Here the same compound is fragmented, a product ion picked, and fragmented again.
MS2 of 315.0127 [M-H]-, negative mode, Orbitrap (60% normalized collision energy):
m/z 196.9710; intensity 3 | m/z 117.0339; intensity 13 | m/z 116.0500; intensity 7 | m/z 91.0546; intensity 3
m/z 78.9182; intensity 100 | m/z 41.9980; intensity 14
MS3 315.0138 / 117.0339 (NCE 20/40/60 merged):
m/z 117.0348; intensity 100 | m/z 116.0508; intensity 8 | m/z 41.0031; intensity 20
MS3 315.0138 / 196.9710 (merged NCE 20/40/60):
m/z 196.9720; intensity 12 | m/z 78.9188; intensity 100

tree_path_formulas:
C15H12BrN2O-, minus C7H7BrN2 gives C8H5O-
C15H12BrN2O-, minus C8H6O gives C7H6BrN2-
Question: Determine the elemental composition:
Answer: C15H13BrN2O
Question: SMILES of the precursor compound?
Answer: c1cc(Br)ccc1C=NNC(=O)Cc1ccccc1
Question: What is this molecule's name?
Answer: N'-(4-bromobenzylidene)-2-phenylacetohydrazide
